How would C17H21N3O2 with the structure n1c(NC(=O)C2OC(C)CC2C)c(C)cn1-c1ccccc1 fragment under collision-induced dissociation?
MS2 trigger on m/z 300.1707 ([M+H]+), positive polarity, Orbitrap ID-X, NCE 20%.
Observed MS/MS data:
       mz abundance
   43.018        11
   99.080        91
  174.103       100
  184.087         2
  200.082         2
  282.160         6
  300.171       100
